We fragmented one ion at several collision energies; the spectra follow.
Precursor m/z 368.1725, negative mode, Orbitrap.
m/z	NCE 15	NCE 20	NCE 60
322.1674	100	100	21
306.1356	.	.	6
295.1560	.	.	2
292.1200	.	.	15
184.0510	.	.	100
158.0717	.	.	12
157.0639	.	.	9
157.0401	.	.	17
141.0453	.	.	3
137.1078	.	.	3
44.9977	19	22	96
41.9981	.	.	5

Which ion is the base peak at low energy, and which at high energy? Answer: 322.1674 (C18H20N5O-) and 184.0510 (C10H6N3O-), respectively.
Adduct: [M+HCOO]-
Formula: C18H21N5O
Smiles: Cn1cc(C(=O)Nc2cccc(-c3cn[nH]c3)c2)c(C(C)(C)C)n1
